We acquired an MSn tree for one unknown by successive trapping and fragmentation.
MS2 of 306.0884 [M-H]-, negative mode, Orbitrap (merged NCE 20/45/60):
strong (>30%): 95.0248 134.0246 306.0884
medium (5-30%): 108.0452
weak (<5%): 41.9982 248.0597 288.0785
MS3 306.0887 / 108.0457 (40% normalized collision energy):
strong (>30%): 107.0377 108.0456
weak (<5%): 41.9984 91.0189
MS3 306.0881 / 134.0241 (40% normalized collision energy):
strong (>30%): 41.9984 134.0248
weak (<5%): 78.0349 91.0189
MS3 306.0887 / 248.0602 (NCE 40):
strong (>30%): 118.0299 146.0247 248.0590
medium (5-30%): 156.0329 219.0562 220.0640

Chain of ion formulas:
C17H12N3O3-, minus C11H6N2O2 gives C6H6NO-
C17H12N3O3-, minus C10H8N2O gives C7H4NO2-
Q: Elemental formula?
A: C17H13N3O3
Q: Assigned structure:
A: n1ccncc1Oc1cccc(C(=O)Nc2ccccc2O)c1
